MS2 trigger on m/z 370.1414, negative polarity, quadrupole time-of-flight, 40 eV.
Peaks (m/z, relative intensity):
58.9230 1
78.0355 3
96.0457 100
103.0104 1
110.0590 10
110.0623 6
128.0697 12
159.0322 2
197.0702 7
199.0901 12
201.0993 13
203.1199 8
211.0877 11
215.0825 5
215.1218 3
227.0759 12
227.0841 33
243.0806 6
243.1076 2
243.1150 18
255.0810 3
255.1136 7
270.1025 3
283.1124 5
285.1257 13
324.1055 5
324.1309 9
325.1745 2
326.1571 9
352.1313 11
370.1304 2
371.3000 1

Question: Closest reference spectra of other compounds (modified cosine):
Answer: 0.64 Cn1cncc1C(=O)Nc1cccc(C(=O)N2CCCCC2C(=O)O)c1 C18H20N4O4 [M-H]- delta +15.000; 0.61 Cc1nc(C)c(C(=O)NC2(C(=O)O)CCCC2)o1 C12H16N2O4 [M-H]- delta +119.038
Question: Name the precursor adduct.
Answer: [M-H]-
Question: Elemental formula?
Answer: C19H21N3O5
Question: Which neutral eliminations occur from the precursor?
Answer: H2O (water) to 352.1313; CO2 (carbon dioxide) to 326.1571
Question: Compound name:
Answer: 1-[3-(2,4-dimethyl-1,3-oxazole-5-amido)benzoyl]piperidine-2-carboxylic acid
Question: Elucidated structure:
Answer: Cc1nc(C)c(C(=O)Nc2cccc(C(=O)N3CCCCC3C(=O)O)c2)o1
